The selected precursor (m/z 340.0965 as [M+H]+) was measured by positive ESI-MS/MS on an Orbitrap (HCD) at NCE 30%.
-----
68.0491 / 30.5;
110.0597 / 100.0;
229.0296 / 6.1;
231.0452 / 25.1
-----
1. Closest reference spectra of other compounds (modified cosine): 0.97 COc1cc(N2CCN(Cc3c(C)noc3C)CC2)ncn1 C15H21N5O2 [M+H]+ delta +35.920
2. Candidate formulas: C20H15F2NS (-0.3 ppm), C10H21F3NO4PS (+3.3 ppm), C16H19Cl2N3O (-3.8 ppm), C11H15F2N3O7 (+4.2 ppm), C9H18ClF4N5S (-4.5 ppm); 47 CHNOPSFCl formulas within 5 ppm
3. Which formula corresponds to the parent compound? C16H19Cl2N3O
4. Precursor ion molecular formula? C16H20Cl2N3O+
5. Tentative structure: C1CN(Cc2c(C)noc2C)CCN1c1cccc(Cl)c1Cl
